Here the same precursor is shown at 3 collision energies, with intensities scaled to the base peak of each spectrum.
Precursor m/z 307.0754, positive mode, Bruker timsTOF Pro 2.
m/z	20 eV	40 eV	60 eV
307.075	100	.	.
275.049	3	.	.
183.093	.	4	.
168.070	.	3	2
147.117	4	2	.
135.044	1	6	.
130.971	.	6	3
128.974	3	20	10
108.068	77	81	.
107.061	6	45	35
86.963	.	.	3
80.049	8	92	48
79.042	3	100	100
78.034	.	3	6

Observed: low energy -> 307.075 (C14H15N2O4S+) base peak; high energy -> 79.042 (C5H5N+) base peak.
Question: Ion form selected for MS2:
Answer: [M+H]+
Question: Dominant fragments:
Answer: 108.068 C6H8N2+, 107.061 C6H7N2+, 80.049 C5H6N+, 79.042 C5H5N+
Question: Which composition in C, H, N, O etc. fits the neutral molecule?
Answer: C14H14N2O4S
Question: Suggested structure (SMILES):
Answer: O(C)C(=O)c1cccc(S(=O)(=O)N(C)c2ccccn2)c1
Question: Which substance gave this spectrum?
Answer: methyl 3-[methyl(pyridin-2-yl)sulfamoyl]benzoate
